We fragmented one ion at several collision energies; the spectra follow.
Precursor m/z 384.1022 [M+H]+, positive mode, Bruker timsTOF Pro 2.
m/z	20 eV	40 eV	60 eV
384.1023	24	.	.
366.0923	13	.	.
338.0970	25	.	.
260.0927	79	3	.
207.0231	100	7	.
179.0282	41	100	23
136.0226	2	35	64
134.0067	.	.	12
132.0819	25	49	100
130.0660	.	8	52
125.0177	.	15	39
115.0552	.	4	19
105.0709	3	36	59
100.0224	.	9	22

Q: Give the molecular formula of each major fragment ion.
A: 366.0923 C19H16N3O3S+; 338.0970 C18H16N3O2S+; 179.0282 C8H7N2OS+; 132.0819 C9H10N+; 130.0660 C9H8N+; 125.0177 C5H5N2S+; 115.0552 C9H7+; 105.0709 C8H9+
Q: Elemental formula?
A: C19H17N3O4S
Q: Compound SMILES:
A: O=C(O)C1Cc2ccccc2CN1C(=O)CCc1nc(-c2ccsc2)no1
Q: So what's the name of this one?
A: 2-{3-[3-(thiophen-3-yl)-1,2,4-oxadiazol-5-yl]propanoyl}-1,2,3,4-tetrahydroisoquinoline-3-carboxylic acid
